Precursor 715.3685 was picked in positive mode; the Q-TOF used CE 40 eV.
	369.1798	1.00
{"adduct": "[2M+Na]+", "formula": "C19H26N2O4"}
